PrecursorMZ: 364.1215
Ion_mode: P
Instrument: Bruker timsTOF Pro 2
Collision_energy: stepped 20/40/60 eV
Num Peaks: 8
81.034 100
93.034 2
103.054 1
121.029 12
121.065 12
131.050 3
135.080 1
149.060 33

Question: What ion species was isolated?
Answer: [M+H]+
Question: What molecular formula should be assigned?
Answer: C18H21NO5S
Question: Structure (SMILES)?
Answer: CCOc1ccccc1C(=O)N(Cc1ccco1)C1CCS(=O)(=O)C1
